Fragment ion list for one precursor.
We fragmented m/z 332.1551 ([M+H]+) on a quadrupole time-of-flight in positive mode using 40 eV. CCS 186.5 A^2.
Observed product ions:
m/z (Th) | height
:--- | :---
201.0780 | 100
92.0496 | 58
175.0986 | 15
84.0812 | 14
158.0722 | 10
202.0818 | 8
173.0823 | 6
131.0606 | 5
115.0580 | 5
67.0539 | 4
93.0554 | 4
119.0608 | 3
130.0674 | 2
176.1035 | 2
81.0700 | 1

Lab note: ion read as [M+H]+, so M = 332.1551 - 1.0073 = 331.1478 Da.
Candidate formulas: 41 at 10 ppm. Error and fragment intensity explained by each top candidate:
C13H22FN5O2S 0.0 ppm, 98%
C14H26N3O2PS -1.5 ppm, 99%
C16H21N5OS +3.4 ppm, 99%
C13H19F2N5O3 +6.7 ppm, 95%
C13H17N9O2 -8.1 ppm, 97%
Equal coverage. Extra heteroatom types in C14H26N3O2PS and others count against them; C16H21N5OS stands (+3.4 ppm, RDBE 9).
Going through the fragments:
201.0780 C10H9N4O+, loss of C6H13NS
175.0986 C9H11N4+, loss of C7H11NOS
173.0823 C9H9N4+, loss of C7H13NOS
158.0722 C9H8N3+, loss of C7H14N2OS
115.0580 C6H11S+, loss of C10H11N5O
92.0496 C6H6N+, loss of C10H16N4OS
84.0812 C5H10N+, loss of C11H12N4OS
Bond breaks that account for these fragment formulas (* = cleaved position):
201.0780 *C(=O)Nc1cnn(Cc2ccccn2)c1
175.0986 *Nc1cnn(Cc2ccccn2)c1
173.0823 *Nc1cnn(Cc2ccccn2)c1
158.0722 *c1cnn(Cc2ccccn2)c1
Compound: 3-{[1-(methylsulfanyl)cyclobutyl]methyl}-1-{1-[(pyridin-2-yl)methyl]-1H-pyrazol-4-yl}urea. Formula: C16H21N5OS. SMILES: CSC1(CNC(=O)Nc2cnn(Cc3ccccn3)c2)CCC1.
